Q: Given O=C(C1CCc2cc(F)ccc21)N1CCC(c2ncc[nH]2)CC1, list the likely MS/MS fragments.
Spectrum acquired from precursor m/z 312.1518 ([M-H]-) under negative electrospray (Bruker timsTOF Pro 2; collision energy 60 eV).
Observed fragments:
s, 30-100% | 93.046, 148.088, 150.104
m, 5-30% | 106.054, 119.062, 121.078
w, 0-5% | 133.077
